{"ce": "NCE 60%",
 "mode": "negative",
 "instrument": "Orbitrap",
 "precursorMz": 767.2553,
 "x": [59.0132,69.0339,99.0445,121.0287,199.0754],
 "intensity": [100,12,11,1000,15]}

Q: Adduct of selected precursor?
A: [M+HCOO]-
Q: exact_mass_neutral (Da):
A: 722.2575
Q: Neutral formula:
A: C38H42O14
Q: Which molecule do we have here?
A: Kansuinine B
Q: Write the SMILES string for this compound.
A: C=C1C(OC(=O)c2ccccc2)C(O)C(=O)C(C)(C)C2OC2C(C)C(=O)C2(OC(C)=O)C(C1OC(=O)c1ccccc1)C(OC(C)=O)C(C)(O)C2O
Q: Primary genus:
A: Euphorbia
